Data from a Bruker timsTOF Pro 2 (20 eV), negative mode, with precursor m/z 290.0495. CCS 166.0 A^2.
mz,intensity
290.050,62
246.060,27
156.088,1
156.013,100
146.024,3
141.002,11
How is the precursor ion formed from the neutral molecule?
[M-H]-
Formulas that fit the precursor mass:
C8H12F3NO7 (+0.7 ppm), C14H13NO4S (+0.9 ppm), C9H13F4NO3S (+5.3 ppm), C7H16ClFN3O4P (+5.8 ppm), C7H18NO7PS (+9.0 ppm); 46 CHNOPSFCl formulas within 10 ppm
Top-ranked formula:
C14H13NO4S
Elemental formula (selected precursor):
C14H12NO4S-
What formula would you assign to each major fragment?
246.060 C13H12NO2S-, 156.013 C6H6NO2S-, 141.002 C6H5O2S-
So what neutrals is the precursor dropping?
CO2 (carbon dioxide) to 246.060
Structure, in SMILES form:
O=C(O)c1ccc(CNS(=O)(=O)c2ccccc2)cc1
